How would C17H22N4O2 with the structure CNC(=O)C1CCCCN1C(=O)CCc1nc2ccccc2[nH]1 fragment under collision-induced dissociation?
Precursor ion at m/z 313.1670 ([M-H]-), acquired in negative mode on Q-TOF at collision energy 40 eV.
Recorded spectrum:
- ABUNDANT, 30-100%: 141.104 143.062 171.057
- LESS ABUNDANT, 5-30%: 117.046 130.054 139.087 152.072 202.099 256.147 282.126
- LOW ABUNDANCE, 0-5%: 128.072 145.077 173.072
CCS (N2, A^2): 171.5
